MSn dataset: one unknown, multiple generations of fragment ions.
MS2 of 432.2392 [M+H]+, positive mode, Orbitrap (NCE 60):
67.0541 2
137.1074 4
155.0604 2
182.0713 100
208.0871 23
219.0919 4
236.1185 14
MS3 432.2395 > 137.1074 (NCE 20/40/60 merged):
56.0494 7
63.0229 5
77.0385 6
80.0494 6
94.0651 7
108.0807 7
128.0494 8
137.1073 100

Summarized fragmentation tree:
C25H30N5O2+ -(C17H17N3O2)-> C8H13N2+
FORMULA: C25H29N5O2
SMILES: CC(=O)N1CCN(CC#CCOC2CCN(c3nc4ccccc4cc3C#N)CC2)CC1
